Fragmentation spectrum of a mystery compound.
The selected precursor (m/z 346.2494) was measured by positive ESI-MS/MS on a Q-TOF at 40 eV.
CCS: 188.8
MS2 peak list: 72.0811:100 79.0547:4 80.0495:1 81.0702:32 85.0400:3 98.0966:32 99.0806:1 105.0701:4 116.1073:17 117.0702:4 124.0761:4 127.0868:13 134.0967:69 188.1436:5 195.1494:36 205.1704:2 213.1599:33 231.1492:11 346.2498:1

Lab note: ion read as [M+H]+, so M = 346.2494 - 1.0073 = 345.2421 Da.
There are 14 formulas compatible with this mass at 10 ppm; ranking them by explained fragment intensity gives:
C20H31N3O2 +1.4 ppm, 100%
C13H28FN9O +5.9 ppm, 89%
C17H32FN3O3 -1.9 ppm, 75%
Fragment-based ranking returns C20H31N3O2; error = +1.4 ppm, RDBE = 7.
Can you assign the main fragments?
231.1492 C14H19N2O+, loss of C6H13NO
213.1599 C11H21N2O2+, loss of C9H11N
195.1494 C11H19N2O+, loss of C9H13NO
134.0967 C9H12N+, loss of C11H20N2O2
127.0868 C6H11N2O+, loss of C14H21NO
116.1073 C6H14NO+, loss of C14H18N2O
98.0966 C6H12N+, loss of C14H20N2O2
81.0702 C6H9+, loss of C14H23N3O2
72.0811 C4H10N+, loss of C16H22N2O2
Bond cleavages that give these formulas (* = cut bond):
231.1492 *C(=O)NCC(C)(C)N1CCc2ccccc2C1
213.1599 *C(C)(C)CNC(=O)NCC1CCC(O)C1
195.1494 *C1CCC(CNC(=O)NCC(*)(C)C)C1
134.0967 *N1CCc2ccccc2C1
In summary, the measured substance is CC(C)(CNC(=O)NCC1CCC(O)C1)N1CCc2ccccc2C1, of composition C20H31N3O2.
